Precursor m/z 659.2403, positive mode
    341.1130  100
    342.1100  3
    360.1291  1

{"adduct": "[2M+Na]+", "formula": "C16H19ClN4O", "instrument": "Bruker timsTOF Pro 2", "collision_energy": "20 eV", "ccs": "274.4"}
